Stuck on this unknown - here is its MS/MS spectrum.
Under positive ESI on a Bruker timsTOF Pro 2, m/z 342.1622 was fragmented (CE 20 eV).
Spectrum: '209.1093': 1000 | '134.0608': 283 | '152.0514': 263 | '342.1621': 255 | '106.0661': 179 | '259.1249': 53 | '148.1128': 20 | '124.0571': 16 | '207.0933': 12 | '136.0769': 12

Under [M+H]+, neutral M equals 342.1622 - 1.0073 = 341.1549 Da.
For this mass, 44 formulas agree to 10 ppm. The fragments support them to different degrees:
C16H21F2N3O3 -0.5 ppm, 100%
C12H20FN9S +0.8 ppm, 100%
C19H20FN3O2 +2.8 ppm, 100%
C19H20FN3O2 or C16H21F2N3O3? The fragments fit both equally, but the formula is C19H20FN3O2 (+2.8 ppm, RDBE 11).
Product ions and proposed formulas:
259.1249 C15H16FN2O+, loss of C4H5NO
209.1093 C11H14FN2O+, loss of C8H7NO
152.0514 C8H7FNO+, loss of C11H14N2O
Which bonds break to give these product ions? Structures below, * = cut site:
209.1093 *N(Cc1ccc(C(N)=O)cc1F)C1CC1
152.0514 *Cc1ccc(C(N)=O)cc1F
All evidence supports C19H20FN3O2 with the connectivity NC(=O)c1ccc(CN(C(=O)c2[nH]ccc2C2CC2)C2CC2)c(F)c1.
